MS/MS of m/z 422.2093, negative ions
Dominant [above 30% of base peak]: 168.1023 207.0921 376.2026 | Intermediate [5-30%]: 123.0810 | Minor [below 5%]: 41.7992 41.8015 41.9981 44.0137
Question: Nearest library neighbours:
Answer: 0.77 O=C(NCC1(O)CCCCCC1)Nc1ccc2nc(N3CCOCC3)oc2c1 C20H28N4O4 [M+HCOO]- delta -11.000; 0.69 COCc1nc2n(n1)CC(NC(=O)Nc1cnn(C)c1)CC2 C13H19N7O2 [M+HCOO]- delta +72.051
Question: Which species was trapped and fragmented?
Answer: [M+HCOO]-
Question: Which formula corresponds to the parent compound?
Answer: C23H27N3O2
Question: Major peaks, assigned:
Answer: 376.2026 C23H26N3O2-; 207.0921 C14H11N2-; 168.1023 C9H14NO2-
Question: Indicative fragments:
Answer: 41.9981 = cyanate
Question: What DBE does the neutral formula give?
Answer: 12
Question: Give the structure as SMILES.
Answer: O=C(NC1CCCCCC1CO)C(c1ccccc1)n1cnc2ccccc21
Question: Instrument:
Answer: Orbitrap ID-X
Question: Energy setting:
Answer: NCE 20
